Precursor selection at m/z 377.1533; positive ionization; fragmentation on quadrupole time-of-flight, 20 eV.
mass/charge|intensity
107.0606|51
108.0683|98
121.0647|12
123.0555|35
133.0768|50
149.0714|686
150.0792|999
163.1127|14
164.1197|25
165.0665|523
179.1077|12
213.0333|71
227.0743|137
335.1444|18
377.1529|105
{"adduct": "[M+H]+", "formula": "C19H24N2O4S", "fragments": "227.0743 C11H15O3S+, 150.0792 C8H10N2O+, 149.0714 C8H9N2O+, 108.0683 C6H8N2+, 107.0606 C6H7N2+", "smiles": "COc1cc(C)c(C(C)C)cc1S(=O)(=O)Nc1ccc(NC(C)=O)cc1"}
